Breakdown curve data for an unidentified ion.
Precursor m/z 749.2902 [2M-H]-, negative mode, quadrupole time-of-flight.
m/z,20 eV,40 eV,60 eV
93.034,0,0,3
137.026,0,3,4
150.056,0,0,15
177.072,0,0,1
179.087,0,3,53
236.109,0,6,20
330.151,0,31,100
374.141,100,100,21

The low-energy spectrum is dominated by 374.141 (C20H21FNO5-), the high-energy spectrum by 330.151 (C19H21FNO3-).
Which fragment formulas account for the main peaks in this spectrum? 374.141 C20H21FNO5-, 330.151 C19H21FNO3-, 236.109 C13H15FNO2-, 179.087 C11H12FO-, 150.056 C8H8NO2-
Formula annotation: C20H22FNO5
SMILES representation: Cc1oc(CN(C)C(=O)C2(c3ccc(F)cc3)CCOCC2)cc1C(=O)O
What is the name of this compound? 5-({1-[4-(4-fluorophenyl)oxan-4-yl]-N-methylformamido}methyl)-2-methylfuran-3-carboxylic acid
